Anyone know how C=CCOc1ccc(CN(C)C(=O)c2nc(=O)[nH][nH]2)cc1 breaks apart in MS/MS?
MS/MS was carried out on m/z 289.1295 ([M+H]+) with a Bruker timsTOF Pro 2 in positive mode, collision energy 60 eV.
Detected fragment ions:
peak_mz	INTENSITY
91.0540	1.00
107.0507	0.64
128.0648	0.58
112.0147	0.49
77.0404	0.44
103.0556	0.25
115.0544	0.15
104.0614	0.15
